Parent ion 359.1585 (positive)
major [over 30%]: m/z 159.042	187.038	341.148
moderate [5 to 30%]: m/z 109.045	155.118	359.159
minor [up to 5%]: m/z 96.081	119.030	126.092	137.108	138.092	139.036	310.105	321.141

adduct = [M+H]+
formula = C17H21F3N2O3
fragments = 341.148 C17H20F3N2O2+; 321.141 C17H19F2N2O2+; 310.105 C16H15F3NO2+; 187.038 C9H6F3O+; 159.042 C8H6F3+; 155.118 C8H15N2O+; 96.081 C6H10N+
smiles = CNC(=O)CC1(O)CCCN(C(=O)c2ccc(C(F)(F)F)cc2C)C1
instrument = Bruker timsTOF Pro 2
collision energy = stepped 20/40/60 eV
ccs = 180.7
